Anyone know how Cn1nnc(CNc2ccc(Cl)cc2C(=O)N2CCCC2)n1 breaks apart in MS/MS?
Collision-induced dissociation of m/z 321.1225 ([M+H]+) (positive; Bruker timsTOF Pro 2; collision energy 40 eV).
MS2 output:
#m/z	RA [%]	Ion
72.0813	8	C4H10N+
130.0661	31
131.0732	36
151.0191	37
165.0222	9	C8H6ClN2+
166.0080	53	C8H5ClNO+
168.0219	8	C8H7ClNO+
178.0060	24	C9H5ClNO+
179.0139	100
180.0215	46	C9H7ClNO+
193.0173	9	C9H6ClN2O+
